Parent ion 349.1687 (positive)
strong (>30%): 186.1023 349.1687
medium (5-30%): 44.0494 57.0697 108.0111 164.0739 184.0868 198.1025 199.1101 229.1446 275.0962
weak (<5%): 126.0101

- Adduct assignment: [M+H]+
- Elemental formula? C17H24N4O2S
- Which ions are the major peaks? 229.1446 C13H17N4+; 199.1101 C12H13N3+; 186.1023 C11H12N3+; 108.0111 C2H6NO2S+; 44.0494 C2H6N+
- Identify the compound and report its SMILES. CCCCS(=O)(=O)NCCn1nc(-c2ccccn2)cc1C1CC1
- Which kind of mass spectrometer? Orbitrap ID-X
- Which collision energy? 45% (normalized)
